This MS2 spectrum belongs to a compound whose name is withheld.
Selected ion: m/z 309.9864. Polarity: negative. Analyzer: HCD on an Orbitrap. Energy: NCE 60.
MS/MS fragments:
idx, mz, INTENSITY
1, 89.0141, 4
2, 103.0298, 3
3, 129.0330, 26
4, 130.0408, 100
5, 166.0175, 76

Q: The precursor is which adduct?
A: [M-H]-
Q: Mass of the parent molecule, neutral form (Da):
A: 310.9945
Q: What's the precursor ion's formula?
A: C11H5ClN3O6-
Q: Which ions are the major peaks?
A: 166.0175 C7H5ClN3-; 130.0408 C7H4N3-; 129.0330 C7H3N3-
Q: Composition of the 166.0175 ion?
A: C7H5ClN3-
Q: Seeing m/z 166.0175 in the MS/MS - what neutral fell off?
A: C4O6
Q: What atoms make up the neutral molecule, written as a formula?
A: C11H6ClN3O6
Q: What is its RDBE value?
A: 10
Q: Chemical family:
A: Organic acids and derivatives > Carboxylic acids and derivatives > Amino acids, peptides, and analogues
Q: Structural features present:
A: carboxylic acid; amide; nitrile; benzene ring; aryl chloride
Q: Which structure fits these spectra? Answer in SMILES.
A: N#Cc1cc(NC(=O)C(=O)O)c(Cl)c(NC(=O)C(=O)O)c1
Q: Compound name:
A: Lodoxamide
